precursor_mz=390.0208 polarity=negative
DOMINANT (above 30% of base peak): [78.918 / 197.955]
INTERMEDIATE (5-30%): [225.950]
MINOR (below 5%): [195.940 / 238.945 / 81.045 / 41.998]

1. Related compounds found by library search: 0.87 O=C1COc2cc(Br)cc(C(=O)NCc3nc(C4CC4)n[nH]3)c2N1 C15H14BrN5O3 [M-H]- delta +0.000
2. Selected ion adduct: [M-H]-
3. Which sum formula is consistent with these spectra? C15H14BrN5O3
4. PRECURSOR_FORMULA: C15H13BrN5O3-
5. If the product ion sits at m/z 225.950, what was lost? C7H8N4O
6. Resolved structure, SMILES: O=C1COc2cc(Br)cc(C(=O)NCc3nncn3C3CC3)c2N1
7. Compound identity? 7-bromo-N-[(4-cyclopropyl-4H-1,2,4-triazol-3-yl)methyl]-3-oxo-3,4-dihydro-2H-1,4-benzoxazine-5-carboxamide
8. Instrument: Orbitrap ID-X
9. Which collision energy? NCE 60
